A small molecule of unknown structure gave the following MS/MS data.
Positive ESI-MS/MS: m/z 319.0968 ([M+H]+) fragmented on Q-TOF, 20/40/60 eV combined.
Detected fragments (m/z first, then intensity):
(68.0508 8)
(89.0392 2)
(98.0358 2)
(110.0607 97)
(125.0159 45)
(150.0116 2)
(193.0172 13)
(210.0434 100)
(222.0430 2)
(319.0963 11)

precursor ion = C15H16ClN4O2+
fragments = 210.0434 C9H9ClN3O+, 193.0172 C9H6ClN2O+, 125.0159 C7H6Cl+, 110.0607 C6H8NO+, 68.0508 C4H6N+
formula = C15H15ClN4O2
groups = aniline nitrogen; benzene ring; aryl chloride
smiles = c1cccc(Cl)c1Cc1nnc(NCc2c(C)noc2C)o1
